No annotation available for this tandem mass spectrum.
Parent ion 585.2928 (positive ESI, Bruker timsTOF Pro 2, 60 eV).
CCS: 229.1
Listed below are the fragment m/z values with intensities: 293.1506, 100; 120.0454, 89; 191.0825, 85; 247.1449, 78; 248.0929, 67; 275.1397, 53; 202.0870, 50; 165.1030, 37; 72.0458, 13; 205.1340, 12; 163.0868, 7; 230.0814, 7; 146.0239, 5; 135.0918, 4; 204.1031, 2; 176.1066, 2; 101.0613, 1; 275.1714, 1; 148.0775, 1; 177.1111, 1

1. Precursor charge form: [2M+H]+
2. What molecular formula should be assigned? C15H20N2O4
3. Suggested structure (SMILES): CN(C)C(=O)c1ccc(NC(=O)CC(C)(C)C(=O)O)cc1
